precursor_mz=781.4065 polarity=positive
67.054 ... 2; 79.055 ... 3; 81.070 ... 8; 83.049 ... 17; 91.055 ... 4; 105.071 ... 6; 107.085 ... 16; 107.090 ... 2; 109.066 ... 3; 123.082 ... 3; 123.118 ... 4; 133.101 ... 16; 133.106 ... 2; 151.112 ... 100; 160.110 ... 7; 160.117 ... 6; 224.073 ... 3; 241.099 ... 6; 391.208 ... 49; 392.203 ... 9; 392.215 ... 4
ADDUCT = [2M+H]+
FORMULA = C21H30N2O3S
FRAGMENTS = 151.112 C10H15O+; 133.101 C10H13+; 107.085 C8H11+; 83.049 C5H7O+; 81.070 C6H9+
DIAGNOSTIC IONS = 91.055 = benzyl/tropylium
SMILES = C1CCN(S(=O)(=O)c2ccc(CNC3C4CCOC4C34CCCC4)cc2)C1
INSTRUMENT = Bruker timsTOF Pro 2
COLLISION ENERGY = 60 eV
CCS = 286.8
